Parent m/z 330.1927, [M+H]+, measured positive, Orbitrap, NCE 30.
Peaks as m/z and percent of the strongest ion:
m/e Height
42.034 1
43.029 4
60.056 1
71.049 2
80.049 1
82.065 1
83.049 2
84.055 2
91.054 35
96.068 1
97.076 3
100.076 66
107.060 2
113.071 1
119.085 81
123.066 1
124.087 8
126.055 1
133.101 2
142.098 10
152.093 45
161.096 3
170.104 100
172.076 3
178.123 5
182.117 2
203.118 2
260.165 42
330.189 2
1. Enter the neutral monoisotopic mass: 329.1852
2. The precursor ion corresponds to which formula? C17H24N5O2+
3. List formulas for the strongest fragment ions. 260.165 C16H22NO2+, 170.104 C6H12N5O+, 152.093 C6H10N5+, 119.085 C9H11+, 100.076 C5H10NO+
4. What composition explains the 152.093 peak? C6H10N5+
5. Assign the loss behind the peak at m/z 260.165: CH2N4
6. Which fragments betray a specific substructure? 91.054 = benzyl/tropylium
7. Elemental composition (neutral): C17H23N5O2
8. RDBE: 9
9. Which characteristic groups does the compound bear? amide; alcohol; benzene ring; piperidine
10. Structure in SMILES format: OC1(c2nn[nH]n2)CCN(C(=O)CC(CC)c2ccccc2)CC1
